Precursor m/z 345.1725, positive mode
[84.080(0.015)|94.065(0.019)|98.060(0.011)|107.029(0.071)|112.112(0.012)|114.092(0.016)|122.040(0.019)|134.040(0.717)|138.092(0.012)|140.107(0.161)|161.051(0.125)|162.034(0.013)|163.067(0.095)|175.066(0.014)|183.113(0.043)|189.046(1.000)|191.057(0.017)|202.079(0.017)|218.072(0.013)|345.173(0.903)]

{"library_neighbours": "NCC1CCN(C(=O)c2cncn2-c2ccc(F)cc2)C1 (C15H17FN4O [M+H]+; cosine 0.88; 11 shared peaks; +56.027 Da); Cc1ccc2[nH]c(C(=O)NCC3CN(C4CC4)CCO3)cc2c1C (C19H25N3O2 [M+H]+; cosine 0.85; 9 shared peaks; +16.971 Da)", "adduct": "[M+H]+", "formula": "C18H21FN4O2", "fragments": "189.046 C10H6FN2O+, 183.113 C9H15N2O2+, 163.067 C9H8FN2+, 161.051 C9H6FN2+, 140.107 C8H14NO+", "groups": "amide; tertiary amine; benzene ring; morpholine; imidazole; aryl fluoride", "smiles": "O=C(NCC1CN(C2CC2)CCO1)c1cncn1-c1ccc(F)cc1", "instrument": "Bruker timsTOF Pro 2", "collision_energy": "stepped 20/40/60 eV", "ccs": "185.5"}
